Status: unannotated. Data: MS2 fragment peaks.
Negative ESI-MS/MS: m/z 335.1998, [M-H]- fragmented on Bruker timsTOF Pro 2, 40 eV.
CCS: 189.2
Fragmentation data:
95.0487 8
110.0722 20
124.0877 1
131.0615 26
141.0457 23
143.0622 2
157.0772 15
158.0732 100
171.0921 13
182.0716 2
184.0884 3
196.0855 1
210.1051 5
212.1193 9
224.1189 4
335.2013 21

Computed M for [M-H]-: 335.1998 + 1.0073 = 336.2071
Mass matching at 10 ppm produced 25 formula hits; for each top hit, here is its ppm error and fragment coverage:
C16H25FN6O -0.9 ppm, 97%
C19H24N6 +2.5 ppm, 100%
C18H29ClN4 -3.0 ppm, 82%
C16H28N6S -7.6 ppm, 95%
Tie-break: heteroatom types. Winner C19H24N6 (+2.5 ppm, RDBE 11); runner-up C16H25FN6O needs more element kinds.
Product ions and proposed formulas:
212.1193 C13H14N3-, loss of C6H9N3
210.1051 C13H12N3-, loss of C6H11N3
171.0921 C11H11N2-, loss of C8H12N4
158.0732 C9H8N3-, loss of C10H15N3
157.0772 C10H9N2-, loss of C9H14N4
141.0457 C9H5N2-, loss of C10H18N4
131.0615 C8H7N2-, loss of C11H16N4
110.0722 C5H8N3-, loss of C14H15N3
95.0487 C4H5N3-, loss of C15H18N3
Here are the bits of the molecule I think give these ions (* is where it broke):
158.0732 *Nc1ncnc2c(C)cccc12
141.0457 *c1ncnc2c(C)cccc12
131.0615 *c1ncnc2c(*)cccc12
110.0722 *N(*)c1cc(C)nn1C
Correct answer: c1(N2CCCC(Nc3ncnc4c(C)cccc34)C2)cc(C)nn1C with formula C19H24N6
